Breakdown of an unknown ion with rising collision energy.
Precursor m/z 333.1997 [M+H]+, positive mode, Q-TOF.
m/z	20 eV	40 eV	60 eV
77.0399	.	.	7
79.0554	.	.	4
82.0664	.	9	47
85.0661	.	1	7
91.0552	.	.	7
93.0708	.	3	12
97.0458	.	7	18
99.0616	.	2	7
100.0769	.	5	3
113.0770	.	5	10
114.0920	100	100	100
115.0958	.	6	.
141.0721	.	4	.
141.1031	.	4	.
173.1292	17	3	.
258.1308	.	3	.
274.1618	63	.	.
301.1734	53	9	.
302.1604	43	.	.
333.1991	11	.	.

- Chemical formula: C16H26F2N2O3
- SMILES: N(C)C(=O)C1(COC)CCCN1C(=O)CC1CCC(F)(F)CC1
